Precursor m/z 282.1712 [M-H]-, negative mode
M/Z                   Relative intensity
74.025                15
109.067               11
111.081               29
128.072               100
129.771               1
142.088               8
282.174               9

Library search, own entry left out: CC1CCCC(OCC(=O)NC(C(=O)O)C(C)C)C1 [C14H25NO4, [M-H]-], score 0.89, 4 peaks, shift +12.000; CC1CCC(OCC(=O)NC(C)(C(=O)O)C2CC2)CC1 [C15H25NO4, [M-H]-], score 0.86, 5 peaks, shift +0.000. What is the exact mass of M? 283.1784. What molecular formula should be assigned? C15H25NO4. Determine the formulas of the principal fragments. 142.088 C7H12NO2-; 128.072 C6H10NO2-; 111.081 C7H11O-; 109.067 C7H9O-; 74.025 C2H4NO2-. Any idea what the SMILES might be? CC1CCCC(OCC(=O)N2CCC(C(=O)O)CC2)C1. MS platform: Bruker timsTOF Pro 2. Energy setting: 40 eV. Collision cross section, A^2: 188.3.
